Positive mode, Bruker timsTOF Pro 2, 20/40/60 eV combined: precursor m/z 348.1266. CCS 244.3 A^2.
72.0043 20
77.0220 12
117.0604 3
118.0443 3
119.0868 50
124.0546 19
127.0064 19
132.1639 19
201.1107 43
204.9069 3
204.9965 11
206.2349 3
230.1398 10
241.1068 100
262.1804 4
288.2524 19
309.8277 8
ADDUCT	[M+H]+
NEUTRAL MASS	347.1191
CANDIDATE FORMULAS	C18H21NO4S (+0.6 ppm), C13H28Cl2NO3P (+2.7 ppm), C11H15F6N5O (+3.6 ppm), C18H22ClN3S (-8.6 ppm); 70 CHNOPSFCl formulas within 10 ppm
FORMULA	C18H21NO4S
GROUPS	carboxylic acid, sulfonamide, benzene ring
SMILES	Cc1cc(C)c(S(=O)(=O)NCc2ccccc2CC(=O)O)c(C)c1
NAME	2-{2-[(2,4,6-trimethylbenzenesulfonamido)methyl]phenyl}acetic acid
